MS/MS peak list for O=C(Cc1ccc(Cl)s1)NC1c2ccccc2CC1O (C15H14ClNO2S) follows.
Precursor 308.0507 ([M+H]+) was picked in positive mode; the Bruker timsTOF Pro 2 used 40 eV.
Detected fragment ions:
91.054|89 "C7H7+"
130.971|100 "C5H4ClS+"
133.069|49
